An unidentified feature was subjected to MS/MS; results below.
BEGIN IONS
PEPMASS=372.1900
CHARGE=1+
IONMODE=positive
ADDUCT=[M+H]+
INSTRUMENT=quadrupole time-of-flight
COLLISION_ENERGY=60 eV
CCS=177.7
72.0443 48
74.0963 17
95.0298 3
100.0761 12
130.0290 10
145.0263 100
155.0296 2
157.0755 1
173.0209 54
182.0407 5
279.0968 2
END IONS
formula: C18H24F3N3O2
groups: amide; urea; benzene ring; piperidine; trifluoromethyl
smiles: CCN(CC)C(=O)NC1CCN(C(=O)c2ccccc2C(F)(F)F)CC1
name: 3,3-diethyl-1-{1-[2-(trifluoromethyl)benzoyl]piperidin-4-yl}urea
